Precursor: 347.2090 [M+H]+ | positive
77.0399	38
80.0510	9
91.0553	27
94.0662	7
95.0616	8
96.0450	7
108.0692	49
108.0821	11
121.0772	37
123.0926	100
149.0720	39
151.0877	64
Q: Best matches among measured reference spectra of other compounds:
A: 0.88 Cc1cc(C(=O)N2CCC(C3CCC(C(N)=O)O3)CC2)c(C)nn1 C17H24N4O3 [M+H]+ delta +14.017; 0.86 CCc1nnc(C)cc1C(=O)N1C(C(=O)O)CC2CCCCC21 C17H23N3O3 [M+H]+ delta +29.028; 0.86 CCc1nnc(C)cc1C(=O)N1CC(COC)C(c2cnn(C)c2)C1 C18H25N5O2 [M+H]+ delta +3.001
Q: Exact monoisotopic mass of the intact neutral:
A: 346.2005
Q: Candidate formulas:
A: C16H31N2O4P (-1.2 ppm), C18H26N4O3 (+3.6 ppm), C13H24F2N8O (-6.9 ppm); 27 CHNOPSFCl formulas within 10 ppm
Q: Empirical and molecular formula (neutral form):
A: C18H26N4O3
Q: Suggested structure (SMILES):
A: C1CC(C2CCC(C(N)=O)O2)CCN1C(=O)c1cc(C)nnc1CC
Q: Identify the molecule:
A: (2R,5S)-5-[1-(3-ethyl-6-methylpyridazine-4-carbonyl)piperidin-4-yl]oxolane-2-carboxamide
Q: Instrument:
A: Bruker timsTOF Pro 2
Q: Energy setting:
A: 60 eV
Q: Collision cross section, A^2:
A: 181.6
